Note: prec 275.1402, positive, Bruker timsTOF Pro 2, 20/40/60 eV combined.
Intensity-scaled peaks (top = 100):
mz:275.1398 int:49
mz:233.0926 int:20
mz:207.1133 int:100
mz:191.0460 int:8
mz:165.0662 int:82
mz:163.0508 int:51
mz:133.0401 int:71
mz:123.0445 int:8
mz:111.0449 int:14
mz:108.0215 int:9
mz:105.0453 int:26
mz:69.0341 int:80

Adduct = [M+H]+
Formula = C15H18N2O3
Smiles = C(C)(C)Oc1ccc(-c2noc(C3CC3)n2)cc1OC
